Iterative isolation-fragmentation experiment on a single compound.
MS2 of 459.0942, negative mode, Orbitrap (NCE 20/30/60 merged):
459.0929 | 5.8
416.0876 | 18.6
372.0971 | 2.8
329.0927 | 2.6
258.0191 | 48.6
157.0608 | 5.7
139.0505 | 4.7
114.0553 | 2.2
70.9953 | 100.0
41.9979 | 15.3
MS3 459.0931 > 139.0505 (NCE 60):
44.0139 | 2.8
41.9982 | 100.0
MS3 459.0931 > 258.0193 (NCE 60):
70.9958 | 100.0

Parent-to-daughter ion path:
C18H18F3N4O5S- -(C12H11F3N2O3S)-> C6H7N2O2-
adduct: [M-H]-
formula: C18H19F3N4O5S
smiles: Cc1nc(-c2ccc(OC(F)(F)F)cc2)sc1C(=O)NC(CCCNC(N)=O)C(=O)O
